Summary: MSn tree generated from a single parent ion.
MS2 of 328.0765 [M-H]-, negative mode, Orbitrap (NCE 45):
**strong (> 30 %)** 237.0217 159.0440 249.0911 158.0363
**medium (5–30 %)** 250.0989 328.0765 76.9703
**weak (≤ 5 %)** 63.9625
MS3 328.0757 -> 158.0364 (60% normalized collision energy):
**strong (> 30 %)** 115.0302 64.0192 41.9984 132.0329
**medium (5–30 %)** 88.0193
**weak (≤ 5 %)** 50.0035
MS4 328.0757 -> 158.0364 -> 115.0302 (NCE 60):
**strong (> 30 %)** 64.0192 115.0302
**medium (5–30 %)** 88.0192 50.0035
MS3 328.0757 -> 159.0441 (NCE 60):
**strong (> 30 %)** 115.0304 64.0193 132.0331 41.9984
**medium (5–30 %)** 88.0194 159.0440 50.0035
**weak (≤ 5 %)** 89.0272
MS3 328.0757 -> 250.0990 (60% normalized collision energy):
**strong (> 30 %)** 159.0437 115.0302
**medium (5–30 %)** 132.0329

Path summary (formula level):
C16H14N3O3S- -(C8H10O2S)-> C8H4N3O- -(CHNO)-> C7H3N2-
C16H14N3O3S- -(C8H9O2S)-> C8H5N3O-
C16H14N3O3S- -(CH2O2S)-> C15H12N3O-
formula	C16H15N3O3S
smiles	CS(=O)(=O)Nc1ccc2ncn(Cc3ccccc3)c(=O)c2c1
